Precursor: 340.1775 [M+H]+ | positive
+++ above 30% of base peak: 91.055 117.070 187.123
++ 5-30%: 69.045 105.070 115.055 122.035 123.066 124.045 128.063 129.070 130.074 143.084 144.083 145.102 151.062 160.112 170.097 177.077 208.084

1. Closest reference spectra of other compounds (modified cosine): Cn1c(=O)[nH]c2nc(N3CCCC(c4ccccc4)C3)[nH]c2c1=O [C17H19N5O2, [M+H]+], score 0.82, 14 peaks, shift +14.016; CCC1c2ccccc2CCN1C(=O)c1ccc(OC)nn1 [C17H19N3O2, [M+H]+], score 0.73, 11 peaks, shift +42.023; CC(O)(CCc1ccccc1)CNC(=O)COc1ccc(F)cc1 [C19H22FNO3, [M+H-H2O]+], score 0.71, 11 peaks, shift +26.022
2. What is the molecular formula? C18H21N5O2
3. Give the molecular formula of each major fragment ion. 151.062 C6H7N4O+; 123.066 C5H7N4+; 117.070 C9H9+; 115.055 C9H7+; 91.055 C7H7+
4. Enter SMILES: Cn1c(=O)c2[nH]c(N3CCCC(c4ccccc4)C3)nc2n(C)c1=O
5. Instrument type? Bruker timsTOF Pro 2
6. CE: 60 eV
7. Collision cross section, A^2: 180.5
